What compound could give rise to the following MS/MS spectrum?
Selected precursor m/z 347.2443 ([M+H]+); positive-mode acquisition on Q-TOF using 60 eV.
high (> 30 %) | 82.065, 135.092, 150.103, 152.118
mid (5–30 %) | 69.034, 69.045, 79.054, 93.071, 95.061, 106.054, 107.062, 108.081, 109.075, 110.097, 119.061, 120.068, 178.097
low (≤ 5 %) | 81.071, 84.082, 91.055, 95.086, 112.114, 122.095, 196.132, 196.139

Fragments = 152.118 C8H14N3+, 135.092 C8H11N2+, 82.065 C5H8N+
Formula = C19H30N4O2
Rdbe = 7
Smiles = O=C(C1CCOC1CC1CCNCC1)N1CCC(c2ncc[nH]2)CC1
Name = 4-(1H-imidazol-2-yl)-1-[(2R,3R)-2-[(piperidin-4-yl)methyl]oxolane-3-carbonyl]piperidine
